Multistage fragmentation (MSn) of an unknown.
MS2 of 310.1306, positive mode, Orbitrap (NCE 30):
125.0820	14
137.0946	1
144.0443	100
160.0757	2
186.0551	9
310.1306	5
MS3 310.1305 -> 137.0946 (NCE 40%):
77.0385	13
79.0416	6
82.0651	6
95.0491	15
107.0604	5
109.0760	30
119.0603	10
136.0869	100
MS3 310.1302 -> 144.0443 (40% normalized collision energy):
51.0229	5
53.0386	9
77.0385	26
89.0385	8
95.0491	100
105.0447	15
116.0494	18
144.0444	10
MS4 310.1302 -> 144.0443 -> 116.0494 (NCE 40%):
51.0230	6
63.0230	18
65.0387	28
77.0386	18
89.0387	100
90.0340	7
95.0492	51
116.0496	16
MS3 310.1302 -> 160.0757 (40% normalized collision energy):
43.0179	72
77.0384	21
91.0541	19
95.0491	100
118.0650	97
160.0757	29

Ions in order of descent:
C16H16N5O2+ -(C7H10N4O)-> C9H6NO+ -(CO)-> C8H6N+
C16H16N5O2+ -(C6H6N4O)-> C10H10NO+
Question: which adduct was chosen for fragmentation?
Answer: [M+H]+
Question: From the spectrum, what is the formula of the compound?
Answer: C16H15N5O2
Question: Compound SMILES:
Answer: c1ccccc1-c1noc(C)c1C(=O)Nc1nncn1C1CC1
Question: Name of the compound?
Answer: N-(4-cyclopropyl-4H-1,2,4-triazol-3-yl)-5-methyl-3-phenyl-1,2-oxazole-4-carboxamide
